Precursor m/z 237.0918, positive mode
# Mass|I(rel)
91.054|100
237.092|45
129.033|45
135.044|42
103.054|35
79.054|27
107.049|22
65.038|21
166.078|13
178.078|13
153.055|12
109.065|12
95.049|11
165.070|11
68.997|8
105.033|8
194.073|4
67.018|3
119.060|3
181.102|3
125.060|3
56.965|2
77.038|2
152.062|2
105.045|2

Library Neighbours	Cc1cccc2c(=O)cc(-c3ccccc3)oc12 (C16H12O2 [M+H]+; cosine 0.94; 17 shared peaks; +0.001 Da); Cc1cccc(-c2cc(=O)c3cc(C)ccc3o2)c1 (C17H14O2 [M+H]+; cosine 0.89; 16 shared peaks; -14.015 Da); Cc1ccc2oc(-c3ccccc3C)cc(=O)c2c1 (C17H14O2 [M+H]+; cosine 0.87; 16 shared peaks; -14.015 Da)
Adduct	[M+H]+
Neutral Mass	236.0837
Formula	C16H12O2
Fragments	129.033 C9H5O+, 103.054 C8H7+, 79.054 C6H7+
Groups	benzene ring
Smiles	Cc1ccc2oc(-c3ccccc3)cc(=O)c2c1
Name	6-Methylflavone
Instrument	Orbitrap ID-X
Collision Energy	NCE 60%
